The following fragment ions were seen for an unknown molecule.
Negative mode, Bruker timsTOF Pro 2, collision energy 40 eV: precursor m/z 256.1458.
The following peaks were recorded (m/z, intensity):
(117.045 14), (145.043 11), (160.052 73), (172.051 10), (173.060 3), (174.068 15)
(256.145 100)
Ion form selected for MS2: [M-H]-
Write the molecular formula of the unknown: C15H19N3O
Proposed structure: CC1CCCN(c2nc3ccccc3c(=O)[nH]2)CC1
